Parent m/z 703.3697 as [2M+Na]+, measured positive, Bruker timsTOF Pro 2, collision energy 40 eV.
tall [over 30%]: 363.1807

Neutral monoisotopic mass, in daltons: 340.1899. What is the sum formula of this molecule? C19H24N4O2.
